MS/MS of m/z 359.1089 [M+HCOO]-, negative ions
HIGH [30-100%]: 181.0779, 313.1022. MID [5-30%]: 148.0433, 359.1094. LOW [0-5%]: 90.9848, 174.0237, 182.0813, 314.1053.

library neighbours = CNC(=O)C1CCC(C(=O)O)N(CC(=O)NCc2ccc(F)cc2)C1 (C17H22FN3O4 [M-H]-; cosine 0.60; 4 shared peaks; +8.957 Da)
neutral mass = 314.1100
formula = C14H19FN2O3S
groups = sulfone, urea, benzene ring, aryl fluoride
smiles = Cc1ccc(CNC(=O)NCC2CCCS2(=O)=O)cc1F
instrument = Bruker timsTOF Pro 2
collision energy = 20/40/60 eV combined
ccs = 183.8
